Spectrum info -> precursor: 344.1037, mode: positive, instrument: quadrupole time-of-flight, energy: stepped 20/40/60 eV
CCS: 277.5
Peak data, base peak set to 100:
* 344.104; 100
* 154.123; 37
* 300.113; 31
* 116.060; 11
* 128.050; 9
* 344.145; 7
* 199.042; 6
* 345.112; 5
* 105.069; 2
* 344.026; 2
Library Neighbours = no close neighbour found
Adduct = [M+Na]+
Neutral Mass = 321.1147
Formula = C15H19N3O3S
Precursor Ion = C15H19N3NaO3S+
Fragments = 300.113 C14H19N3NaOS+; 154.123 C9H16NO+
Groups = amide, piperidine, thiophene
Smiles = O=C(CCCn1c(-c2cccs2)noc1=O)N1CCCCC1
Name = 4-[4-oxo-4-(piperidin-1-yl)butyl]-3-(thiophen-2-yl)-4,5-dihydro-1,2,4-oxadiazol-5-one
